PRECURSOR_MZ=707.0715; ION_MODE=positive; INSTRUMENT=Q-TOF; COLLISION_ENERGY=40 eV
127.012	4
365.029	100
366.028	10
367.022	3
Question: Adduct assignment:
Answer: [2M+Na]+
Question: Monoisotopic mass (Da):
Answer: 342.0398
Question: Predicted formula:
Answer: C13H9F3N4O2S
